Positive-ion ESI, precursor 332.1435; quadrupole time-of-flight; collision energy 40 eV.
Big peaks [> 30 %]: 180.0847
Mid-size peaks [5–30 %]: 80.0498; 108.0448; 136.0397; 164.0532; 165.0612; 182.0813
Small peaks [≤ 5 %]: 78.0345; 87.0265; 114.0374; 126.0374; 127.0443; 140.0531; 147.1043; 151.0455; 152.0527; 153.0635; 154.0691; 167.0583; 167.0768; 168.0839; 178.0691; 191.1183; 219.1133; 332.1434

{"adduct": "[M+H]+", "formula": "C17H21N3O2S", "name": "4-[3-(4,5-dimethyl-1,3-thiazol-2-yl)piperidine-1-carbonyl]-1-methyl-1,2-dihydropyridin-2-one", "smiles": "Cc1nc(C2CCCN(C(=O)c3ccn(C)c(=O)c3)C2)sc1C"}
